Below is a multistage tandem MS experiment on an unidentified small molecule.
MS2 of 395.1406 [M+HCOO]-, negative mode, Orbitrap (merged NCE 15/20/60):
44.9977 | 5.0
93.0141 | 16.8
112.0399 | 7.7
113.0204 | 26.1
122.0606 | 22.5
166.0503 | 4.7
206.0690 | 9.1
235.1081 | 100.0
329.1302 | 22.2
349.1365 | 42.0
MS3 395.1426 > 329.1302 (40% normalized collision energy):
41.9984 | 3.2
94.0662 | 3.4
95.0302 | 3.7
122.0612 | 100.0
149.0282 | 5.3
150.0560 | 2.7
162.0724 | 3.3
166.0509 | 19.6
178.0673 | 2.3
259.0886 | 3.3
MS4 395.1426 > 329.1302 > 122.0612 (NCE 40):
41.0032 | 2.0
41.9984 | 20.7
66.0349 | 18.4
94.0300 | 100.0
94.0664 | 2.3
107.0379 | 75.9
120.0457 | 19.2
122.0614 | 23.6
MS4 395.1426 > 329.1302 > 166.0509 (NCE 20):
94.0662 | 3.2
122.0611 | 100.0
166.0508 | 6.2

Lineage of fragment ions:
C19H21F2N2O5- -(CH3FO2)-> C18H18FN2O3- -(C11H10FNO2)-> C7H8NO-
Q: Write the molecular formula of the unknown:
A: C18H20F2N2O3
Q: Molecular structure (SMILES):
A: CCc1cc(C(=O)NC(CC)C(O)c2c(F)cccc2F)cc(=O)[nH]1
